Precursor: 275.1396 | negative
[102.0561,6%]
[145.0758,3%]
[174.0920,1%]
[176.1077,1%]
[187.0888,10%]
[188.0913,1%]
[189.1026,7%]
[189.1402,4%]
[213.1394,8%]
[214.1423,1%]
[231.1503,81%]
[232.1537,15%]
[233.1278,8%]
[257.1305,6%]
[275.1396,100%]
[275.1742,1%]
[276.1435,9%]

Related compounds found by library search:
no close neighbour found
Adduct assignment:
[M-H]-
Calc. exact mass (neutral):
276.1474
MolecularFormula:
C15H20N2O3
Assign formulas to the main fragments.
231.1503 C14H19N2O-, 213.1394 C14H17N2-, 187.0888 C11H11N2O-
Losses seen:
CO2 (carbon dioxide) to 231.1503
Ring/double-bond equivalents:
7
Which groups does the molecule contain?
carboxylic acid, amide, tertiary amine, benzene ring
Any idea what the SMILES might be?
CCC(C(=O)O)N1CCc2c(cccc2NC(C)=O)C1
MS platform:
Bruker timsTOF Pro 2
Energy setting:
20 eV
Collision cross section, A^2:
184.5
